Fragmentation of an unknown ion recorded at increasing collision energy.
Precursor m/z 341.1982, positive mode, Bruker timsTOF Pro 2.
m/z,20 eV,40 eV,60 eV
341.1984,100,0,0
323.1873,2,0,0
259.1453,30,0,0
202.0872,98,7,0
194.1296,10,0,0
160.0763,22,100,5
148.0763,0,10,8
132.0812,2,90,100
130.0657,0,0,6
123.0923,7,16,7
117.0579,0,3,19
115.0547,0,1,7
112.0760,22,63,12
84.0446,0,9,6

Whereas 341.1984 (C19H25N4O2+) is the most intense fragment under gentle conditions, 132.0812 (C9H10N+) prevails under harsh ones.
So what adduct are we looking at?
[M+H]+
Propose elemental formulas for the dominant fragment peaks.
259.1453 C15H19N2O2+; 202.0872 C12H12NO2+; 194.1296 C10H16N3O+; 160.0763 C10H10NO+; 148.0763 C9H10NO+; 132.0812 C9H10N+; 123.0923 C7H11N2+; 117.0579 C8H7N+
From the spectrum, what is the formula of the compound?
C19H24N4O2
Propose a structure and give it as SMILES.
Cc1cnn(CCCNC(=O)CCN2C(=O)CCc3ccccc32)c1
